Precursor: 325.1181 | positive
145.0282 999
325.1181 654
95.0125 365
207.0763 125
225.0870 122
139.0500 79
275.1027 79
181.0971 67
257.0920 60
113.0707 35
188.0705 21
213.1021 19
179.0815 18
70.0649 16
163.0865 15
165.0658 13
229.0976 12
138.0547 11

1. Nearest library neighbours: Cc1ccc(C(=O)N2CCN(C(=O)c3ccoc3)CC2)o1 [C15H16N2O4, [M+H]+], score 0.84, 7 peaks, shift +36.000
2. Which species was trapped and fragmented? [M+H]+
3. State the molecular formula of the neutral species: C18H16N2O4
4. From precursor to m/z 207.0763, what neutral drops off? C8H6O
5. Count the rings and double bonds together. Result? 12
6. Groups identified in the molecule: amide, benzene ring, piperazine, furan
7. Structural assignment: O=C(c1ccco1)N1CCN(C(=O)c2cc3ccccc3o2)CC1
8. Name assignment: 1-(1-benzofuran-2-ylcarbonyl)-4-(2-furoyl)piperazine
9. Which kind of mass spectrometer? Orbitrap ID-X
10. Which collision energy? 20% (normalized)
